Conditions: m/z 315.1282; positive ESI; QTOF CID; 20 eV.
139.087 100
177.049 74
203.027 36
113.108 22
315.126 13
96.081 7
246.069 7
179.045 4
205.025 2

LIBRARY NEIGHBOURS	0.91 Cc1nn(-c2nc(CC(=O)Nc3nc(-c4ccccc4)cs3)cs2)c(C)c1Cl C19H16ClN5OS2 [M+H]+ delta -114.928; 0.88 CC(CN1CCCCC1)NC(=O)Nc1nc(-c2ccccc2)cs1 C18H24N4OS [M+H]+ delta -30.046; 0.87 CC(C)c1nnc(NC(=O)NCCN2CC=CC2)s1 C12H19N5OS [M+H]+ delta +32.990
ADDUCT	[M+H]+
NEUTRAL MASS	314.1201
FORMULA	C16H18N4OS
FRAGMENTS	203.027 C10H7N2OS+, 177.049 C9H9N2S+, 139.087 C7H11N2O+, 113.108 C6H13N2+, 96.081 C6H10N+
GROUPS	tertiary amine, urea, benzene ring, thiazole
SMILES	C(CN1CC=CC1)NC(=O)Nc1ncc(-c2ccccc2)s1
NAME	3-[2-(2,5-dihydro-1H-pyrrol-1-yl)ethyl]-1-(5-phenyl-1,3-thiazol-2-yl)urea
